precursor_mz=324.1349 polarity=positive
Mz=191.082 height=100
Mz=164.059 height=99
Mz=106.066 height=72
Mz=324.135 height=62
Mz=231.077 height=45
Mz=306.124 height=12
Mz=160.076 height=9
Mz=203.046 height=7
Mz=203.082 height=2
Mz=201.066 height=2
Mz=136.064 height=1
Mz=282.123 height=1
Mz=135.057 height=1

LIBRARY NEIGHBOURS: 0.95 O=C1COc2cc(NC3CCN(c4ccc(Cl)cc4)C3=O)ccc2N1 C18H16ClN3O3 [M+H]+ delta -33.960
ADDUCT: [M+H]+
NEUTRAL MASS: 323.1270
FORMULA: C18H17N3O3
PRECURSOR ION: C18H18N3O3+
NEUTRAL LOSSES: H2O (water) to 306.124
SMILES: C1(Nc2ccc3c(c2)OCC(=O)N3)CCN(c2ccccc2)C1=O
INSTRUMENT: Bruker timsTOF Pro 2
COLLISION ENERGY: 20 eV
CCS: 183.6
